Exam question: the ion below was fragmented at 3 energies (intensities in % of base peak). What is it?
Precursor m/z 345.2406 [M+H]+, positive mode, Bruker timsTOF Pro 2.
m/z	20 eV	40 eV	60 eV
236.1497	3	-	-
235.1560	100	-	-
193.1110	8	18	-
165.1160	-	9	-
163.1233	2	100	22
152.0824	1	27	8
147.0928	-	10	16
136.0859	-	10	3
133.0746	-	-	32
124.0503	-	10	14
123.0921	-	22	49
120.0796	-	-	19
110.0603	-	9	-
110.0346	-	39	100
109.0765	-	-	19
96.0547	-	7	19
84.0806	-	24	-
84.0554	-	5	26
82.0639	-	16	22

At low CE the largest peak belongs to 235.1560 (C12H19N4O+); by high CE, 110.0346 (C4H4N3O+) is largest.
Q: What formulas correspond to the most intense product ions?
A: 235.1560 C12H19N4O+; 193.1110 C9H13N4O+; 163.1233 C10H15N2+; 152.0824 C7H10N3O+; 147.0928 C9H11N2+; 136.0859 C7H10N3+; 133.0746 C8H9N2+; 124.0503 C5H6N3O+
Q: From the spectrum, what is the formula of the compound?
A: C18H28N6O
Q: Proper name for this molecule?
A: N-[1-(propan-2-yl)-1H-pyrazol-5-yl]-2-[2-(1,3,5-trimethyl-1H-pyrazol-4-yl)pyrrolidin-1-yl]acetamide
Q: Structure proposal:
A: Cc1nn(C)c(C)c1C1CCCN1CC(=O)Nc1ccnn1C(C)C
